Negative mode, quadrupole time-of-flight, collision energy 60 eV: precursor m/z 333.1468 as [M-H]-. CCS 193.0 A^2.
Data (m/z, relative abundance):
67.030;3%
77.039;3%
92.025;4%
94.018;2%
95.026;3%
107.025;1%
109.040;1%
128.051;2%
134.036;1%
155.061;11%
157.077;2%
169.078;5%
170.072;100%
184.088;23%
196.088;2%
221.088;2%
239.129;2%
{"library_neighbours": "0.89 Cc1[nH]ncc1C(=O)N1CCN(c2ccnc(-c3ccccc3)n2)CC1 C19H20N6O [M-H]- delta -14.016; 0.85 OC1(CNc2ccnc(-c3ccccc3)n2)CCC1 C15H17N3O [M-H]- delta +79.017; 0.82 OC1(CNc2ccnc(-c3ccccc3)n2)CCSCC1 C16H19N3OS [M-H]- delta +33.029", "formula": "C18H18N6O", "precursor_ion": "C18H17N6O-", "fragments": "184.088 C11H10N3-, 170.072 C10H8N3-, 155.061 C10H7N2-", "groups": "amide, benzene ring, piperazine, pyrazole, pyrimidine", "smiles": "O=C(c1cn[nH]c1)N1CCN(c2ccnc(-c3ccccc3)n2)CC1"}
